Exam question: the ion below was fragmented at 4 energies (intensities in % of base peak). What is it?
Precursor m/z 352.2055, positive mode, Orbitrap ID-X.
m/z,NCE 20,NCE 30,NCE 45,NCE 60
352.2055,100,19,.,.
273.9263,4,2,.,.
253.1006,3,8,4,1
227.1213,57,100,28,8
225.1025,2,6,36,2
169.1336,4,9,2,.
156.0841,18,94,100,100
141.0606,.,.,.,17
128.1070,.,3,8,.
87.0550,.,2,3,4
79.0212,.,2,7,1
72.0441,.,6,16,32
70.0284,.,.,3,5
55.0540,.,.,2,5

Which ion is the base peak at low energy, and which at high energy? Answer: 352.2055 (C18H30N3O2S+) and 156.0841 (C8H14NS+), respectively.
1. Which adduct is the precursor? [M+H]+
2. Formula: C18H29N3O2S
3. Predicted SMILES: CC(C)(C)c1csc(C2CN(C(=O)NC3CCCCC3)CCO2)n1
